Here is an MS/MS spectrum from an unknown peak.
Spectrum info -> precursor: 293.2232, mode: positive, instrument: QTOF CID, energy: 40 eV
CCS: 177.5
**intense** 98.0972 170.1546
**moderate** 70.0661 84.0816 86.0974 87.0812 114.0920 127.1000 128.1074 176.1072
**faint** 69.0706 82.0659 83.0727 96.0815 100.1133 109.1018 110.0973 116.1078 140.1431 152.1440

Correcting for [M+H]+, the parent compound comes out at 293.2232 - 1.0073 = 292.2159 Da.
My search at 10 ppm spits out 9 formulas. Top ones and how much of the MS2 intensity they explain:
C10H28N8S +0.5 ppm, 86%
C14H29FN2O3 -1.0 ppm, 91%
C17H28N2O2 +2.9 ppm, 100%
C10H25FN8O +8.2 ppm, 100%
C14H32N2O2S -8.6 ppm, 91%
Candidate C17H28N2O2 preferred (+2.9 ppm, RDBE 5); candidates such as C10H25FN8O achieve the same coverage only with more heteroatom kinds.
Fragment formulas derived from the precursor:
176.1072 C11H14NO+, loss of C6H15NO
170.1546 C10H20NO+, loss of C7H9NO
128.1074 C7H14NO+, loss of C10H15NO
127.1000 C7H13NO+, loss of C10H16NO
114.0920 C6H12NO+, loss of C11H17NO
98.0972 C6H12N+, loss of C11H17NO2
84.0816 C5H10N+, loss of C12H19NO2; tetrahydropyridinium (piperidine type)
Cleavage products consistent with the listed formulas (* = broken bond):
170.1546 *C1CCN(CC(O)C(C)C)CC1
127.1000 *C(O)CN1CCC(*)CC1
98.0972 *CN1CCC(*)CC1
84.0816 *C1CCN(*)CC1
Taken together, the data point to COc1cccc(NC2CCN(CC(O)C(C)C)CC2)c1 (C17H28N2O2).
